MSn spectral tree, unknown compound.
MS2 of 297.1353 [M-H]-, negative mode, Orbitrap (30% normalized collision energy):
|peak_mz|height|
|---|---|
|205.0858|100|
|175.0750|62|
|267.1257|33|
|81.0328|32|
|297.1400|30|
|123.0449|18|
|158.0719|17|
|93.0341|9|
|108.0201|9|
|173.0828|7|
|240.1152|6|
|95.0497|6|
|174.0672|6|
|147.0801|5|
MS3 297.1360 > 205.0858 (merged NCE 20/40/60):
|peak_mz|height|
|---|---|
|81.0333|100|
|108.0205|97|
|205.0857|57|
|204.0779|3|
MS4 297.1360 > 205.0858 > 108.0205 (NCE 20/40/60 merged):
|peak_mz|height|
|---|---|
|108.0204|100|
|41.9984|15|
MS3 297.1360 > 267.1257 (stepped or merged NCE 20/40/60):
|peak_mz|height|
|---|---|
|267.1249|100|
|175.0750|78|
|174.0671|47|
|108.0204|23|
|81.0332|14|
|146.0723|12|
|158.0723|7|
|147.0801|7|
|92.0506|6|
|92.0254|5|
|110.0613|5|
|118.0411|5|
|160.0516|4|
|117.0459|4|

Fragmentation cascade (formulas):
C16H17N4O2- -(C6H6N)-> C10H11N3O2- -(C6H9O)-> C4H2N3O-
C16H17N4O2- -(CH2O)-> C15H15N4O-
1. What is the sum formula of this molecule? C16H18N4O2
2. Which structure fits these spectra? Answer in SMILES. O=C(Nc1cnn(Cc2ccncc2)c1)C1CC12CCOC2
